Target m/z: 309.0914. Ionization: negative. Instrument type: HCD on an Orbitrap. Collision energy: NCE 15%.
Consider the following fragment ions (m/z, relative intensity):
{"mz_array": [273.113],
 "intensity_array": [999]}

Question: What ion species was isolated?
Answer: [M+Cl]-
Question: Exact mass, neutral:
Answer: 274.1218
Question: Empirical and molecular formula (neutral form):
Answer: C17H14N4
Question: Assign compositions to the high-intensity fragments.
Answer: 273.113 C17H13N4-
Question: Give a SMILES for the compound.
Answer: N#Cc1ccc2ncnc(NCCc3ccccc3)c2c1
Question: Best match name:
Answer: Senexin A
